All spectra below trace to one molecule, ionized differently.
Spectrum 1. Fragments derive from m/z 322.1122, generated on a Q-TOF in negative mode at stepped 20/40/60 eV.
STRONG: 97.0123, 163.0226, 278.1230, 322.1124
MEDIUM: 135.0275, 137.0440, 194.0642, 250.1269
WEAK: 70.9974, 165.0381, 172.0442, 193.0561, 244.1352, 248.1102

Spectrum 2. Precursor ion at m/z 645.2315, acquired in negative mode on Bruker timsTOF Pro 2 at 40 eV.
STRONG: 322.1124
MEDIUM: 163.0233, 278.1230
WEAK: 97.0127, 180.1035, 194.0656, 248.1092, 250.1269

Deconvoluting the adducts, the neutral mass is 323.1195 from 322.1122 as [M-H]-, 323.1194 from 645.2315 as [2M-H]-.
FORMULA: C16H21NO4S
FRAGMENTS: from the [2M-H]- precursor, 322.1124 C16H20NO4S-, 278.1230 C15H20NO2S-, 163.0233 C9H7OS-
SMILES: Cc1ccsc1C1CC1C(=O)N(CC(=O)O)C1CCOCC1
